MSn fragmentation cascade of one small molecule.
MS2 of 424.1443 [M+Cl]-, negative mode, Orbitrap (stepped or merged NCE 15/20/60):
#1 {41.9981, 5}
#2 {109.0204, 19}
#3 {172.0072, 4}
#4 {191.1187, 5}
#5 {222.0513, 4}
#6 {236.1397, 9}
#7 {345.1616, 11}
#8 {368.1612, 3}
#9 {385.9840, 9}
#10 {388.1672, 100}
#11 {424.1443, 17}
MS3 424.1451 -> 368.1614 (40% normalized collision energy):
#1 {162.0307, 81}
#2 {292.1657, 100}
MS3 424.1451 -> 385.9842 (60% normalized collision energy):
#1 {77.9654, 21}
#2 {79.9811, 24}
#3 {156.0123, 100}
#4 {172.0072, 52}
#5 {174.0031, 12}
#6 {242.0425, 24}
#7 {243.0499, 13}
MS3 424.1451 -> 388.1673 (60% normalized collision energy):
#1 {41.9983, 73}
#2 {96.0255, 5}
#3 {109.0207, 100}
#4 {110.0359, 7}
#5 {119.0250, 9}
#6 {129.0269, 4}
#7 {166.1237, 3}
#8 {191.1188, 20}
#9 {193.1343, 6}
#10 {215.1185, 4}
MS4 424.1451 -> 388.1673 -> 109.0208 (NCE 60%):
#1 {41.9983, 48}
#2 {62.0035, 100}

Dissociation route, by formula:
C17H25ClF2N3O5- -(ClFH2)-> C17H23FN3O5-
C17H25ClF2N3O5- -(ClH)-> C17H24F2N3O5-
Formula	C17H25F2N3O5
Smiles	OC1C(CO)OC(n2ccc(NC(=O)C(CCC)CCC)nc2=O)C1(F)F
